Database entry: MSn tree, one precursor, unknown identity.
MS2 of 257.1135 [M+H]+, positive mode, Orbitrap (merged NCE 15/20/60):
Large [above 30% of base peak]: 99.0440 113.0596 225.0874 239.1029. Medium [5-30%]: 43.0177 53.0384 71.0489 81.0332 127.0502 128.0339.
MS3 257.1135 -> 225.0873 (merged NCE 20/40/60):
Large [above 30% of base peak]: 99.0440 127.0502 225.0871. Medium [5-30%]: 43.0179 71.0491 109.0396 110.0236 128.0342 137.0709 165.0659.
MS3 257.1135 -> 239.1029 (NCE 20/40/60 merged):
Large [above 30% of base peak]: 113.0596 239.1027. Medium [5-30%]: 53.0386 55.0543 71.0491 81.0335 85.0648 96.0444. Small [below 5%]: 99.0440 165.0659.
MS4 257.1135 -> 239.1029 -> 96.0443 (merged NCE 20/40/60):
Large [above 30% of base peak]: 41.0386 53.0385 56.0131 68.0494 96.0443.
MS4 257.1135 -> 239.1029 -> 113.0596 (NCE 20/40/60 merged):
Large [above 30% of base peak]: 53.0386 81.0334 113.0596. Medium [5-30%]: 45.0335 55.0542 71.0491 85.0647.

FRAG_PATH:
C11H17N2O5+ -(CH4O)-> C10H13N2O4+
C11H17N2O5+ -(H2O)-> C11H15N2O4+ -(C6H9NO3)-> C5H6NO+
C11H17N2O5+ -(H2O)-> C11H15N2O4+ -(C5H6N2O2)-> C6H9O2+
formula: C11H16N2O5
smiles: COCC(C)(CC(=O)O)NC(=O)c1cc(C)on1
